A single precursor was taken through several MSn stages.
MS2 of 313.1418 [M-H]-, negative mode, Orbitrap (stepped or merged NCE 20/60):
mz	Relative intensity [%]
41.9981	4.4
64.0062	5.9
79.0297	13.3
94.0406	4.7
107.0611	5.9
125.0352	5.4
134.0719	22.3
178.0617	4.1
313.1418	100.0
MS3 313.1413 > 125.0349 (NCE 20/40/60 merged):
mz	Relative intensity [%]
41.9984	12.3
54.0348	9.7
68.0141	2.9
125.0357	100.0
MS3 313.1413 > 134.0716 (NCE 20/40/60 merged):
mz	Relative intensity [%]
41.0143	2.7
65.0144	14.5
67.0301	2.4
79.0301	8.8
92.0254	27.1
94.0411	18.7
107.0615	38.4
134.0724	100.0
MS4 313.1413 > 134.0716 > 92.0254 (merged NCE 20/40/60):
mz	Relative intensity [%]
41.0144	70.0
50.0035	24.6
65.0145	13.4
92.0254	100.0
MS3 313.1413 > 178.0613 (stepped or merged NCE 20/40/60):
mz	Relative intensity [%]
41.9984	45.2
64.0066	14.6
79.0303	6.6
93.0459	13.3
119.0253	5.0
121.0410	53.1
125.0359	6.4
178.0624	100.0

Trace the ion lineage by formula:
C15H17N6O2- -(C10H12N4)-> C5H5N2O2-
C15H17N6O2- -(C8H9N3O2)-> C7H8N3- -(C3H6)-> C4H2N3-
C15H17N6O2- -(C7H9N3)-> C8H8N3O2-
Formula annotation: C15H18N6O2. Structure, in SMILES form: C12CN(c3ccncn3)CC1CN(c1cc(=O)n(C)c(=O)[nH]1)C2.
